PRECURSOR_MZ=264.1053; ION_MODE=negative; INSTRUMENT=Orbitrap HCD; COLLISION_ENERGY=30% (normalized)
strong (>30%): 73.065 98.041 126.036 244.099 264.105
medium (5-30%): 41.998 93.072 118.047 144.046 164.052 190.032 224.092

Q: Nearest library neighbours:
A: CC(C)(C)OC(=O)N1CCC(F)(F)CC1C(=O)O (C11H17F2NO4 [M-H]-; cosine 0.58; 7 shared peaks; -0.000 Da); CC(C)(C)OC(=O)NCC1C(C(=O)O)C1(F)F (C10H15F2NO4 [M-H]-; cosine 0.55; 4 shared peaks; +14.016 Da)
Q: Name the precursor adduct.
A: [M-H]-
Q: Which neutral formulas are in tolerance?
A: C11H17F2NO4 (0.0 ppm), C7H16FN7OS (+1.8 ppm), C14H19NO2S (-4.0 ppm), C14H16FNO3 (+4.4 ppm), C11H21Cl2N3 (+5.0 ppm); 7 CHNOPSFCl formulas within 5 ppm
Q: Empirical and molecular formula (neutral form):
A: C11H17F2NO4
Q: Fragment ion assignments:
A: 244.099 C11H15FNO4-; 126.036 C6H5FNO-; 98.041 C5H5FN-
Q: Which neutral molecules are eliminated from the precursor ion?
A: FH (hydrogen fluoride) to 244.099
Q: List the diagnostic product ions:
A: 41.998 = cyanate
Q: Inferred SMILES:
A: CC(C)(C)OC(=O)N1CC(F)(F)CC1(C)C(=O)O
